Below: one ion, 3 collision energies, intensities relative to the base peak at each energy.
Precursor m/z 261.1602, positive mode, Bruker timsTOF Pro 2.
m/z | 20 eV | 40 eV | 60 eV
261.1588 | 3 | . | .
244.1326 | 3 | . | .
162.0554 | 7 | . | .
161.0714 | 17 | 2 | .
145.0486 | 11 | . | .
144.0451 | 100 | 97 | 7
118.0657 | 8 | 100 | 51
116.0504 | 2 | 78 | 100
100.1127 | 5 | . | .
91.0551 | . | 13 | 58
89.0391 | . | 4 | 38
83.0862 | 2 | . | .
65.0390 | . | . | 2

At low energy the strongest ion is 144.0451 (C9H6NO+), but at high energy 116.0504 (C8H6N+) outgrows it.
ADDUCT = [M+H]+
FRAGMENTS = 161.0714 C9H9N2O+, 144.0451 C9H6NO+, 118.0657 C8H8N+, 116.0504 C8H6N+
FORMULA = C15H20N2O2
SMILES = CC(C)C(C)(CO)NC(=O)c1ccc2[nH]ccc2c1
